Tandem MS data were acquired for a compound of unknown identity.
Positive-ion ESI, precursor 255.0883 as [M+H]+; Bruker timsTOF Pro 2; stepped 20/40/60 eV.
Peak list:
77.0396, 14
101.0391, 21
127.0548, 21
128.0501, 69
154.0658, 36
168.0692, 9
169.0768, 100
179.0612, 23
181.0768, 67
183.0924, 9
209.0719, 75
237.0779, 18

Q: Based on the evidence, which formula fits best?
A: C13H10N4O2
Q: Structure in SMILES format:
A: Cc1c(C(=O)O)nnn1-c1ccc2ncccc2c1
Q: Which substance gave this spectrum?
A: 5-methyl-1-(quinolin-6-yl)-1H-1,2,3-triazole-4-carboxylic acid
